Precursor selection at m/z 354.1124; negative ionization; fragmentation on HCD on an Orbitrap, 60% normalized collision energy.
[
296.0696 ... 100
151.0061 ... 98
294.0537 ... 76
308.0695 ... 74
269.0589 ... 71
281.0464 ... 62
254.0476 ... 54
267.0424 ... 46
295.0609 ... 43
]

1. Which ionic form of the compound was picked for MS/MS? [M-H]-
2. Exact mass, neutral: 355.1200
3. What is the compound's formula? C18H18ClN5O
4. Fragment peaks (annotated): 308.0695 C16H11ClN5-, 296.0696 C15H11ClN5-, 294.0537 C15H9ClN5-
5. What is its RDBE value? 12
6. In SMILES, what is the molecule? C(O)CCNc1cc(-c2ccnc(Nc3cccc(Cl)c3)n2)ccn1
